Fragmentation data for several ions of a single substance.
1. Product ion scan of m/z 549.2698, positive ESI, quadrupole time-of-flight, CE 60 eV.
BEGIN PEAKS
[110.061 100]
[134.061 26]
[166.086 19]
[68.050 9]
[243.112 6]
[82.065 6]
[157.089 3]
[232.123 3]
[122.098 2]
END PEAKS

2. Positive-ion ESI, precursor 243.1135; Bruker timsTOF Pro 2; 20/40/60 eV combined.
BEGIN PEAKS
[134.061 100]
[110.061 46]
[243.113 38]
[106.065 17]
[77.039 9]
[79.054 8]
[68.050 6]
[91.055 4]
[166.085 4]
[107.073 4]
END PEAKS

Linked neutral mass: 274.1313 from 549.2698 as [2M+H]+; 274.1324 from 243.1135 as [M+H-CH3OH]+
1. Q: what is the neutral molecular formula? C15H18N2O3
2. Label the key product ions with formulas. from the [M+H-CH3OH]+ precursor, 134.061 C8H8NO+, 110.061 C6H8NO+, 106.065 C7H8N+, 77.039 C6H5+, 68.050 C4H6N+
3. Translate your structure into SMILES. COC(=O)c1ccc(NCc2c(C)noc2C)c(C)c1
